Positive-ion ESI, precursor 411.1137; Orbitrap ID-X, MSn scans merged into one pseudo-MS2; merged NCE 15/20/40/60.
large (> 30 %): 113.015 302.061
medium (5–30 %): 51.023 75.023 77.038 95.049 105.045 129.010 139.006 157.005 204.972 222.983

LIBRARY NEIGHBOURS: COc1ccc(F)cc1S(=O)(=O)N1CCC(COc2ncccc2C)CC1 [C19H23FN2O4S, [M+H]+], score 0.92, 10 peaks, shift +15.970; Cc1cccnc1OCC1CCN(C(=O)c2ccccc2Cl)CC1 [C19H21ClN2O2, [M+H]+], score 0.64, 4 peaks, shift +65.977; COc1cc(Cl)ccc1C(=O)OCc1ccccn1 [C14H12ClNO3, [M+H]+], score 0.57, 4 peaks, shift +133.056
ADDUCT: [M+H]+
FORMULA: C19H23ClN2O4S
FRAGMENTS: 302.061 C13H17ClNO3S+, 204.972 C7H6ClO3S+, 129.010 C6H6ClO+, 113.015 C6H6Cl+, 95.049 C6H7O+, 77.038 C6H5+, 75.023 C6H3+, 51.023 C4H3+
NAME: 4-{[1-(5-chloro-2-methoxybenzenesulfonyl)piperidin-4-yl]methoxy}-3-methylpyridine
SMILES: COc1ccc(Cl)cc1S(=O)(=O)N1CCC(COc2ccncc2C)CC1
